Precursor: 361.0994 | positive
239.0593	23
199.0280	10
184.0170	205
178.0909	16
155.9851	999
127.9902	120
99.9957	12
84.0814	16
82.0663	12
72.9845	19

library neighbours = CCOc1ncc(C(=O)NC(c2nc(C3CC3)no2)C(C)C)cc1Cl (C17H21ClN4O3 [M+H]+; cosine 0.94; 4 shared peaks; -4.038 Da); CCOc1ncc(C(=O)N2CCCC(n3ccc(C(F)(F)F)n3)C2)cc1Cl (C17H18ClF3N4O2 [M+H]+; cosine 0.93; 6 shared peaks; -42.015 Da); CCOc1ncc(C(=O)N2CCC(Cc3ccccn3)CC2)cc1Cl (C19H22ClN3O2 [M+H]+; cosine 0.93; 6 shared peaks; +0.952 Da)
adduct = [M+H]+
neutral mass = 360.0911
formula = C15H21ClN2O4S
fragments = 184.0170 C8H7ClNO2+; 155.9851 C6H3ClNO2+; 127.9902 C5H3ClNO+
smiles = CCOc1ncc(C(=O)N2CCC(S(=O)(=O)CC)CC2)cc1Cl
instrument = Bruker timsTOF Pro 2
collision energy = 40 eV
ccs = 182.4
